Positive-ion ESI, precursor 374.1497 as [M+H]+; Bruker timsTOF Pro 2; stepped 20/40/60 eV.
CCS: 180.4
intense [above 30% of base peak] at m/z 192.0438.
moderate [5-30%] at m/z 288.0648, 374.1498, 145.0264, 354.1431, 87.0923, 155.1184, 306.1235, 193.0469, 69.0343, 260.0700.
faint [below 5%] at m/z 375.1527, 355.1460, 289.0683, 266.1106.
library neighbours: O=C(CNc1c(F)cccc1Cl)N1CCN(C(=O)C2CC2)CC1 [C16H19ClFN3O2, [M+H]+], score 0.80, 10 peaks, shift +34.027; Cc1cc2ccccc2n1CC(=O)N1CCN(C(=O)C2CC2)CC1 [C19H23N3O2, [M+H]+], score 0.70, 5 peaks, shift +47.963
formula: C17H19F4N3O2
fragments: 354.1431 C17H19F3N3O2+, 145.0264 C7H4F3+, 87.0923 C4H11N2+
neutral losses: FH (hydrogen fluoride) to 354.1431
smiles: O=C(CNc1cc(C(F)(F)F)ccc1F)N1CCN(C(=O)C2CC2)CC1
name: 1-(4-cyclopropanecarbonylpiperazin-1-yl)-2-{[2-fluoro-5-(trifluoromethyl)phenyl]amino}ethan-1-one
